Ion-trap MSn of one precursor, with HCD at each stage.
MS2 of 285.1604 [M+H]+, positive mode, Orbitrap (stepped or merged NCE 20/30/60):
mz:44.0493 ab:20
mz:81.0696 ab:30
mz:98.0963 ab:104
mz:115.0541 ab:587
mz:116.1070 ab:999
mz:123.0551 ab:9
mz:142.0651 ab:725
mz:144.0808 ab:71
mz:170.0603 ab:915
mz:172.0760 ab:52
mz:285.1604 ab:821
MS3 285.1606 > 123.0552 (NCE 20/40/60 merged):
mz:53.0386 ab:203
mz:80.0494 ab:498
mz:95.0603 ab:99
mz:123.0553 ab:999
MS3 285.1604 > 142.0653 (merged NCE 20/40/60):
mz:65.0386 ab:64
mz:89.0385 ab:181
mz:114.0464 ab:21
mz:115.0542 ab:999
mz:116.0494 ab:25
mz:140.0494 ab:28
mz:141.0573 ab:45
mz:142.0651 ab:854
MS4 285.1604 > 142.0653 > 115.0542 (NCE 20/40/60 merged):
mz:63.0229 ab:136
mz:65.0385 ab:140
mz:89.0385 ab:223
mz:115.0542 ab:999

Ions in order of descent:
C17H21N2O2+ -(C7H13NO2)-> C10H8N+ -(CHN)-> C9H7+
FORMULA: C17H20N2O2
SMILES: Cc1c(C(=O)N2CCCCC2CO)cnc2ccccc12
